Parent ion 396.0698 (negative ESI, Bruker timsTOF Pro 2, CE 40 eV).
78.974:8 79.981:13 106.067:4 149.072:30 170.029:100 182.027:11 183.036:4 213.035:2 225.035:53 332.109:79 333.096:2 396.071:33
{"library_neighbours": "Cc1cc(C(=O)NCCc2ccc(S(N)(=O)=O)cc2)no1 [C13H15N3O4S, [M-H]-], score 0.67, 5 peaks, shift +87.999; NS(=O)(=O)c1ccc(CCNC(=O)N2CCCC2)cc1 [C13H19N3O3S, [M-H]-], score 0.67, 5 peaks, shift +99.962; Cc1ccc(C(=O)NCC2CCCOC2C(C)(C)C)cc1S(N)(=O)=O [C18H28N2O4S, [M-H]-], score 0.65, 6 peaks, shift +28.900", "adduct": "[M-H]-", "formula": "C16H19N3O5S2", "smiles": "Cc1cc(CNC(=O)c2ccc(S(N)(=O)=O)c(C)c2)ccc1S(N)(=O)=O"}
